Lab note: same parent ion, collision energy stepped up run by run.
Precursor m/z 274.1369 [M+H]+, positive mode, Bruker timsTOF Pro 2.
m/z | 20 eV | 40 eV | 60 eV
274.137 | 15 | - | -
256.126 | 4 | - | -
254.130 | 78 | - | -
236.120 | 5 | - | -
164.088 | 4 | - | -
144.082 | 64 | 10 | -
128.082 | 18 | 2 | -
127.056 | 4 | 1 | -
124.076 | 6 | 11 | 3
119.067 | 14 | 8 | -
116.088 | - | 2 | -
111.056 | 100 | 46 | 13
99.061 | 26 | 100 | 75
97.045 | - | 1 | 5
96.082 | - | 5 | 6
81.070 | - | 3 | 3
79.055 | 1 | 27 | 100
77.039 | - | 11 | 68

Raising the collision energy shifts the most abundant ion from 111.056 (C5H7N2O+) to 79.055 (C6H7+).
{"fragments": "254.130 C12H17FN3O2+, 144.082 C7H11FNO+, 128.082 C5H10N3O+, 119.067 C6H9F2+, 111.056 C5H7N2O+, 99.061 C6H8F+, 79.055 C6H7+", "formula": "C12H17F2N3O2", "smiles": "c1(C)noc(CCNC(=O)C2CCC(F)(F)CC2)n1"}
